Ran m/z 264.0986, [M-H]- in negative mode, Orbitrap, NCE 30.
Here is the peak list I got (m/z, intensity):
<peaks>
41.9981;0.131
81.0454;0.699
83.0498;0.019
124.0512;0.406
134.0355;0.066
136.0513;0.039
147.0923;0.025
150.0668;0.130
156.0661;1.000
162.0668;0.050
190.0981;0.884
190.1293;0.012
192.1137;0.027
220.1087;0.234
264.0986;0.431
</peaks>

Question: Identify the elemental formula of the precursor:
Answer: C12H14N3O4-
Question: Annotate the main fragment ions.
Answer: 220.1087 C11H14N3O2-; 190.0981 C10H12N3O-; 156.0661 C7H10NO3-; 150.0668 C7H8N3O-; 134.0355 C6H4N3O-; 124.0512 C5H6N3O-; 81.0454 C4H5N2-; 41.9981 CNO-
Question: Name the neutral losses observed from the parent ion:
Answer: CO2 (carbon dioxide) to 220.1087
Question: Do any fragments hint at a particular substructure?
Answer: 41.9981 = cyanate
Question: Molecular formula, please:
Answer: C12H15N3O4
Question: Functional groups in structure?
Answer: carboxylic acid, amide, pyrrolidine, pyrazole
Question: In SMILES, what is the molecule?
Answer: Cc1[nH]ncc1C(=O)N1CC2COCC2(C(=O)O)C1
